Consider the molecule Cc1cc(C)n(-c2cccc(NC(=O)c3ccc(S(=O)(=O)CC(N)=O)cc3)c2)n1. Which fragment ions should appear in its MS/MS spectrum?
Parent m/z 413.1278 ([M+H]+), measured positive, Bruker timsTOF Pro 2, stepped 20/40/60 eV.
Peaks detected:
77.040 4
105.035 18
186.104 2
262.135 2
290.130 10
291.138 53
396.103 13
413.130 100
